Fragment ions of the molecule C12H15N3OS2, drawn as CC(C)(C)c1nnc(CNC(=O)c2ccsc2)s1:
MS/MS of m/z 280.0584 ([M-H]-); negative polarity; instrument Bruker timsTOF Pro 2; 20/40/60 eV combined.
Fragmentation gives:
**MAJOR (> 30 %)** 196.984; 280.059
**MODERATE (5–30 %)** 112.981; 138.001; 169.974
**MINOR (≤ 5 %)** 82.996; 116.054; 126.002; 162.996; 164.004
Collision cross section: 170.5
